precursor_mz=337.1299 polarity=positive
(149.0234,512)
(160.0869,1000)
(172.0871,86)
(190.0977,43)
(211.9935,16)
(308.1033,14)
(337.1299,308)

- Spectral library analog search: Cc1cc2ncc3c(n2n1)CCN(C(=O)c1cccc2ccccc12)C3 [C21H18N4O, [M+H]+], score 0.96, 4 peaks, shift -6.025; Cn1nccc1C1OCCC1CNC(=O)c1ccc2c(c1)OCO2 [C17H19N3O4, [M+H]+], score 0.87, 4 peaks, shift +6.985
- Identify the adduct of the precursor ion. [M+H]+
- Suggest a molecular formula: C18H16N4O3
- Assign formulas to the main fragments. 172.0871 C10H10N3+; 160.0869 C9H10N3+; 149.0234 C8H5O3+
- Which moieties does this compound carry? amide; benzene ring; pyrazole; pyrimidine
- SMILES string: Cc1cc2ncc3c(n2n1)CCN(C(=O)c1ccc2c(c1)OCO2)C3
- Which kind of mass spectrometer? Orbitrap ID-X
- Which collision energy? NCE 30%
